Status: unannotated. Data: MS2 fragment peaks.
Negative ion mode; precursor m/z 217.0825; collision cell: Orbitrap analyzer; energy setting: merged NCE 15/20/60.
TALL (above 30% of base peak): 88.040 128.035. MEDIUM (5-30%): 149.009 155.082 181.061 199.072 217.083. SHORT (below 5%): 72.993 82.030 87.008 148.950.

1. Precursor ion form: [M-H]-
2. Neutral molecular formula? C8H14N2O5
3. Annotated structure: CC(NC(=O)CCC(N)C(=O)O)C(=O)O
4. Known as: Gamma-Glutamylalanine
